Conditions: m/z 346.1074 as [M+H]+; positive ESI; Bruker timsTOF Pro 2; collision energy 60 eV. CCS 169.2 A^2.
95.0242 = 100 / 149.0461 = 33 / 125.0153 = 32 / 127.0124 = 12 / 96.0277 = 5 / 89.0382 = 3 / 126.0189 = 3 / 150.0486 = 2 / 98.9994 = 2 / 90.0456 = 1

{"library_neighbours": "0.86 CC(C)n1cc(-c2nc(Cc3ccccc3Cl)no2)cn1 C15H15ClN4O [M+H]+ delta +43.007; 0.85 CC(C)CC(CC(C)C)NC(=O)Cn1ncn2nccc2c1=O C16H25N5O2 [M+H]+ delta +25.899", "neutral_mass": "345.0993", "candidate_formulas": "C8H18Cl2FN9O (+1.7 ppm), C16H16ClN5O2 (+2.5 ppm), C12H14F3N7S (+5.1 ppm); 79 CHNOPSFCl formulas within 10 ppm", "formula": "C16H16ClN5O2", "fragments": "149.0461 C6H5N4O+, 125.0153 C7H6Cl+, 89.0382 C7H5+", "diagnostic_ions": "125.0153 = chlorobenzyl", "groups": "amide, benzene ring, pyrazole, aryl chloride", "smiles": "CC(Cc1cccc(Cl)c1)NC(=O)Cn1ncn2nccc2c1=O"}
